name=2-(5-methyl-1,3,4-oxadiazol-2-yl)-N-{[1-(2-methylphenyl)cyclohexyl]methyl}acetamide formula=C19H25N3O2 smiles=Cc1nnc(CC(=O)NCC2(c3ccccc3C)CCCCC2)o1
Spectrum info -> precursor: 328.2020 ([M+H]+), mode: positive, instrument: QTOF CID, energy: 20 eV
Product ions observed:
95.0865,5
105.0703,22
125.0350,8
142.0617,100
154.0617,3
236.1401,21
328.2024,42
Ion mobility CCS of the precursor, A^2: 179.2
